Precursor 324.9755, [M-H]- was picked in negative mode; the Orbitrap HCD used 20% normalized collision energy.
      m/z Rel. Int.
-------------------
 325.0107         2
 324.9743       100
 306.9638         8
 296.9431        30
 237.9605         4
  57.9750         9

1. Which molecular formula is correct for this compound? C11H11BrN4OS
2. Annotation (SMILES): CCSc1nc(=O)c(-c2cc(Br)ccc2N)n[nH]1
